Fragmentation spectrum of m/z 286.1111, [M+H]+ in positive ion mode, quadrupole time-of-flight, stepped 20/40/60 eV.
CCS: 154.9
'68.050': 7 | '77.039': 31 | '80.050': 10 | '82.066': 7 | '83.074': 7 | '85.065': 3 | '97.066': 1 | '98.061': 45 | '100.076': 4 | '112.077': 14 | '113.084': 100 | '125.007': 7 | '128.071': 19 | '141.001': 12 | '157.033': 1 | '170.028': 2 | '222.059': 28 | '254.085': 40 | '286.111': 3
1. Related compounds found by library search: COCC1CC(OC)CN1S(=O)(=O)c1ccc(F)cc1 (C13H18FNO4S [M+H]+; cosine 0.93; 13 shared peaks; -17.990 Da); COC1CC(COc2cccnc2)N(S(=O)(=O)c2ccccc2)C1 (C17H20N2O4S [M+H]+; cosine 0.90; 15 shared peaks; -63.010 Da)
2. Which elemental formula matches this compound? C13H19NO4S
3. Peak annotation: 254.085 C12H16NO3S+; 113.084 C6H11NO+; 98.061 C5H8NO+
4. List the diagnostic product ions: 77.039 = phenyl
5. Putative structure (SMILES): COCC1CC(OC)CN1S(=O)(=O)c1ccccc1
